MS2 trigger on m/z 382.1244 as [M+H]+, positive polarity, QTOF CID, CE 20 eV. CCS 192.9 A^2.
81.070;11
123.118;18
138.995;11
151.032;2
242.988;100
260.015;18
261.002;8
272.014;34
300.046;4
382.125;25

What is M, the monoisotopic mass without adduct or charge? 381.1165. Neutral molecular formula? C19H24ClNO3S. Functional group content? amide, sulfone, benzene ring, aryl chloride. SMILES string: O=C(NC1CC1C1CCCCC1)C1(S(=O)(=O)c2ccc(Cl)cc2)CC1.
